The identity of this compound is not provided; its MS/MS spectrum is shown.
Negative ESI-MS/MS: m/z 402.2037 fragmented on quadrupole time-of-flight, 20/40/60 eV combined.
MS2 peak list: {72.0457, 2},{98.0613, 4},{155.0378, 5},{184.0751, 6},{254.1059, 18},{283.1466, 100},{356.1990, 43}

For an [M+HCOO]- ion, the uncharged species has mass 402.2037 - 44.9982 = 357.2055 Da.
Of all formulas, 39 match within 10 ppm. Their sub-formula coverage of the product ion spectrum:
C20H27N3O3 +0.7 ppm, 100%
C18H24FN7 -6.2 ppm, 100%
C16H23N9O +8.2 ppm, 100%
Fragments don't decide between C20H27N3O3 and C18H24FN7 here. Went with C20H27N3O3 (+0.7 ppm, RDBE 9).
Candidate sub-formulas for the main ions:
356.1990 C20H26N3O3-, loss of formic acid from the adduct (CH2O2)
283.1466 C17H19N2O2-, loss of C4H9NO3
184.0751 C12H10NO-, loss of C9H18N2O4
155.0378 C10H5NO-, loss of C11H23N2O4
98.0613 C5H8NO-, loss of C16H20N2O4
Record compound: 2-{1-[2-(1-ethyl-1H-indol-3-yl)acetyl]-3-hydroxypiperidin-3-yl}-N-methylacetamide [C20H27N3O3] C1CCN(C(=O)Cc2cn(CC)c3ccccc23)CC1(O)CC(=O)NC
